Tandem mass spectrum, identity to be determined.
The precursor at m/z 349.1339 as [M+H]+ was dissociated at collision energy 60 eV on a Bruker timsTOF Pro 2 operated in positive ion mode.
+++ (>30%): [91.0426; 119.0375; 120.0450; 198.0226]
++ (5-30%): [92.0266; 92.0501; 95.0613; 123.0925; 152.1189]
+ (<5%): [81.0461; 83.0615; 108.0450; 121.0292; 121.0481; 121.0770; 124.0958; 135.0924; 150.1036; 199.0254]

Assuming [M+H]+, what neutral mass results? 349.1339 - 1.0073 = 348.1266 Da.
Accurate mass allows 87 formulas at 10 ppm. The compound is C16H20N4O3S (+2.9 ppm, 9 rings plus double bonds).
Explained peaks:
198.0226 C8H8NO3S+, loss of C8H13N3
152.1189 C8H14N3+, loss of C8H7NO3S
123.0925 C7H11N2+, loss of C9H10N2O3S
120.0450 C7H6NO+, loss of C9H15N3O2S
95.0613 C5H7N2+, loss of C11H14N2O3S
92.0501 C6H6N+, loss of C10H15N3O3S
91.0426 C6H5N+, loss of C10H16N3O3S
Suggested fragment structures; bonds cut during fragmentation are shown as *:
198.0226 *C(=O)c1ccc(NS(C)(=O)=O)cc1
152.1189 *N1CCCC(c2ncc[nH]2)C1
120.0450 *Nc1ccc(C(*)=O)cc1
92.0501 *Nc1ccc(*)cc1
Formula C16H20N4O3S - structure CS(=O)(=O)Nc1ccc(C(=O)N2CCCC(c3ncc[nH]3)C2)cc1.
